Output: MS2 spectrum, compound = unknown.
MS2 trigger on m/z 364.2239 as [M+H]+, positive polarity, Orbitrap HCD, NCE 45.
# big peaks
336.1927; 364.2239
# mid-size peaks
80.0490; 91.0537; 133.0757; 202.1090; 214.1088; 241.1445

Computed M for [M+H]+: 364.2239 - 1.0073 = 363.2166
13 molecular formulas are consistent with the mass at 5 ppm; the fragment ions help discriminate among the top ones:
C12H29N9O2S +0.4 ppm, 86%
C20H25N7 -1.4 ppm, 100%
C19H29N3O4 +2.2 ppm, 88%
C17H26FN7O -4.6 ppm, 100%
Parsimony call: C20H25N7 (-1.4 ppm, RDBE 12) beats C17H26FN7O, which covers the fragments equally but needs more heteroatom kinds.
Assign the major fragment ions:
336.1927 C18H22N7+, loss of ethylene (C2H4)
241.1445 C14H17N4+, loss of C6H9N3
214.1088 C11H12N5+, loss of C9H14N2
202.1090 C10H12N5+, loss of C10H14N2
133.0757 C8H9N2+, loss of C12H17N5
80.0490 C5H6N+, loss of C15H20N6
Structural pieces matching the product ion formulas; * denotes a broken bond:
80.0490 *c1ccncc1
We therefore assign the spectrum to c1cc(CN2CCCN(c3ccc4nnc(C5CCC5)n4n3)CC2)ccn1, a compound of formula C20H25N7.
